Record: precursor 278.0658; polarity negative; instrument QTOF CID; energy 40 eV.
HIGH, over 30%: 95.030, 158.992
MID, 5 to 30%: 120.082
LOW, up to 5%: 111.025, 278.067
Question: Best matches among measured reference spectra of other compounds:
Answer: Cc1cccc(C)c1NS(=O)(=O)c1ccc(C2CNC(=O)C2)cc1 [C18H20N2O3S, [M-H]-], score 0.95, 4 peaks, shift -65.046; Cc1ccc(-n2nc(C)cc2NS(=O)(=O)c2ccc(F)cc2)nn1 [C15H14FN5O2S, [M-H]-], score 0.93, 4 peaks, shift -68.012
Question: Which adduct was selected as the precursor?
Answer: [M-H]-
Question: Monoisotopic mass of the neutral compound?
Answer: 279.0729
Question: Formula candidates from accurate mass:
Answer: C14H14FNO2S (+0.5 ppm), C9H15ClFN5S (+3.6 ppm), C17H13NOS (+4.6 ppm), C11H16Cl2FN3 (+9.1 ppm); 29 CHNOPSFCl formulas within 10 ppm
Question: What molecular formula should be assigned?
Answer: C14H14FNO2S
Question: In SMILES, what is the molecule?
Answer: Cc1cccc(C)c1NS(=O)(=O)c1ccc(F)cc1
